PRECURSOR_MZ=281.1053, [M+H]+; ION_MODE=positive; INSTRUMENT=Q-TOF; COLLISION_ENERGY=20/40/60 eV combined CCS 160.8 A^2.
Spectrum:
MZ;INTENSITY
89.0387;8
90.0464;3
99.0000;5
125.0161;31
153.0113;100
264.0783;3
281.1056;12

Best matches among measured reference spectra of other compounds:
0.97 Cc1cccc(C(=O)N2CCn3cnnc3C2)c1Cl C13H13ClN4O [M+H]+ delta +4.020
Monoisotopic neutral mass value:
280.0979
What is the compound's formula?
C14H17ClN2O2
Interpreted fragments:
153.0113 C8H6ClO+, 125.0161 C7H6Cl+, 89.0387 C7H5+
Are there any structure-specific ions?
125.0161 = chlorobenzyl
Report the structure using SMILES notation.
Cc1ccc(C(=O)N2CC(C)C(C(N)=O)C2)c(Cl)c1
